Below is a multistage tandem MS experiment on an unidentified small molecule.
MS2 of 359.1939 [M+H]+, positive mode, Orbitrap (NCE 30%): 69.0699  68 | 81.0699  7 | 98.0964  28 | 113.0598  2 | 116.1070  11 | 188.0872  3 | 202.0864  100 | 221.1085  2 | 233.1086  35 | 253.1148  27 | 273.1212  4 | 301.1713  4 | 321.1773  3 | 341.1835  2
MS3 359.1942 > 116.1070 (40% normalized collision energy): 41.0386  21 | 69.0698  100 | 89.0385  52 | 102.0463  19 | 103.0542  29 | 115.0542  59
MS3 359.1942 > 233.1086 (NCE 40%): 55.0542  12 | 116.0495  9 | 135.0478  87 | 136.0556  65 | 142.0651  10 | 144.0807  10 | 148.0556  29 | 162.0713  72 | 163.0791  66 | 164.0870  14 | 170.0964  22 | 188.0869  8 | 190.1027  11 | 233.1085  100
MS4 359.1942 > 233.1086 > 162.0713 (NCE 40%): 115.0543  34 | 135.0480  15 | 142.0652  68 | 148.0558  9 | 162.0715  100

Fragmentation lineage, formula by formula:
C18H26F3N2O2+ -(C12H12F3NO)-> C6H14NO+
C18H26F3N2O2+ -(C5H12F2O)-> C13H14FN2O+
1. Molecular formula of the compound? C18H25F3N2O2
2. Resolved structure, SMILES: CC(CCNC(=O)N1CC(C(C)(C)O)C1)c1cccc(C(F)(F)F)c1
